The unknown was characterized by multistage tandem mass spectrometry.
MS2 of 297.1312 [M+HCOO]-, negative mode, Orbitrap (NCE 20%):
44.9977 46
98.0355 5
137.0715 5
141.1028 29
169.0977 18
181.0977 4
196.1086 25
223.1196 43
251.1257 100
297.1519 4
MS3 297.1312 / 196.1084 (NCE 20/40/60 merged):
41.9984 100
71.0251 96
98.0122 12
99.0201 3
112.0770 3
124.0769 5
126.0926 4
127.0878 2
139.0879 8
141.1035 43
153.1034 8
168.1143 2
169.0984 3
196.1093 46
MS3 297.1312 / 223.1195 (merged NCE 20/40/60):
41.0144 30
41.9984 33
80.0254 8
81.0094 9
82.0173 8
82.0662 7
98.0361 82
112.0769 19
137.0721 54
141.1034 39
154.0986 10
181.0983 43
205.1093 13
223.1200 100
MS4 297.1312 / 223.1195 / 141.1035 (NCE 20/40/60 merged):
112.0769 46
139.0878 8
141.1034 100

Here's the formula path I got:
C11H17N6O4-, minus CH2N2O2 gives C10H15N4O2-, minus C3H2N2O gives C7H13N2O-
formula: C10H16N6O2
smiles: CC(C)C1C(=O)NCCN1C(=O)Cn1cnnn1
